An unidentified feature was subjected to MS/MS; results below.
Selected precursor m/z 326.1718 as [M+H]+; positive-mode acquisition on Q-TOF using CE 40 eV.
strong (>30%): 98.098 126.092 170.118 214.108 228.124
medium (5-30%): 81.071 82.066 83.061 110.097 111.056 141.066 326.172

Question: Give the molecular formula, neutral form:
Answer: C15H23N3O5
Question: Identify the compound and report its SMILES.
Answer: CCc1noc(COCC(=O)N2CC(C)(C)OC3COCC32)n1
